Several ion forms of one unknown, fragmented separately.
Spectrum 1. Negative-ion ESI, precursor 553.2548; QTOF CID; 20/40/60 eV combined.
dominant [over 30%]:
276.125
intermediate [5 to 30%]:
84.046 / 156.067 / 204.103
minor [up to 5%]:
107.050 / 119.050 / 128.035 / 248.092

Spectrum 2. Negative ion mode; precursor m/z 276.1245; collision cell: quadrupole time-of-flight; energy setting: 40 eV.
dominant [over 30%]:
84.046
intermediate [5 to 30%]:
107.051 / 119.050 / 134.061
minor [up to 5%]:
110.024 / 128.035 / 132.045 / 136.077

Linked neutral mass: 277.1310 from 553.2548 as [2M-H]-; 277.1318 from 276.1245 as [M-H]-
formula: C15H19NO4
fragments: from the [2M-H]- precursor, 276.125 C15H18NO4-; 248.092 C13H14NO4-; 204.103 C12H14NO2-; 128.035 C5H6NO3-; 84.046 C4H6NO-
smiles: CCOc1cc(C)ccc1CNC(=O)C1CC1C(=O)O
